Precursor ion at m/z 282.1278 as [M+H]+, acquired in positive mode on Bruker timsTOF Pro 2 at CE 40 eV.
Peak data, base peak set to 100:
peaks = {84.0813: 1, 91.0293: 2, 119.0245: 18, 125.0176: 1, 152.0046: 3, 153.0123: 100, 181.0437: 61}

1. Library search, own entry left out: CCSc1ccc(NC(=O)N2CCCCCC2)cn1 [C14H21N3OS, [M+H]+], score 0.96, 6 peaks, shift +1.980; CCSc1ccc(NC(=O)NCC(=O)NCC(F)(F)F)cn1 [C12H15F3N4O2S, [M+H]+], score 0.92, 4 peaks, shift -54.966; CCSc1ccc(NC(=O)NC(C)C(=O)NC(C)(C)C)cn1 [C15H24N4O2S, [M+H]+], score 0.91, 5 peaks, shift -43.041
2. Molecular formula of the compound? C13H19N3O2S
3. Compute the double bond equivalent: 6
4. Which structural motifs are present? alcohol; urea; thioether; pyridine; piperidine
5. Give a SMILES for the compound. CCSc1ccc(NC(=O)N2CCCC(O)C2)cn1
6. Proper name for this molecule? N-[6-(ethylsulfanyl)pyridin-3-yl]-3-hydroxypiperidine-1-carboxamide
